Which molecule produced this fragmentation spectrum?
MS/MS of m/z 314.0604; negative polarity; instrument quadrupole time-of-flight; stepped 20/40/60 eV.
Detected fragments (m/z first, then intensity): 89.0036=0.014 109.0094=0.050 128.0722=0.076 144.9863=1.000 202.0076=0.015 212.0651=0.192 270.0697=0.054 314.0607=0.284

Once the [M-H]- adduct is accounted for, M = 314.0604 + 1.0073 = 315.0677 Da.
64 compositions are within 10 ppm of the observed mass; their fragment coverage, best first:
C15H13N3O3S -0.3 ppm, 100%
C14H15ClFNO4 +1.0 ppm, 100%
C13H15FNO5P +1.6 ppm, 100%
C16H14NO4P +5.2 ppm, 100%
Fragments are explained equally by C14H15ClFNO4 and C15H13N3O3S; identified formula C14H15ClFNO4 (+1.0 ppm, RDBE 7).
Product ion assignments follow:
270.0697 C13H14ClFNO2-, loss of carbon dioxide (CO2)
212.0651 C11H12ClFN-, loss of C3H2O4
144.9863 C6H3ClFO-, loss of C8H11NO3
128.0722 C6H10NO2-, loss of C8H4ClFO2
109.0094 C6H2FO-, loss of C8H12ClNO3
Explained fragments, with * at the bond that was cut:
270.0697 *C1CCCN(C(=O)COc2ccc(F)c(Cl)c2)C1
144.9863 *Oc1ccc(F)c(Cl)c1
128.0722 *N1CCCC(C(=O)O)C1
109.0094 *Oc1ccc(F)c(*)c1
Answer: C14H15ClFNO4, O=C(O)C1CCCN(C(=O)COc2ccc(F)c(Cl)c2)C1
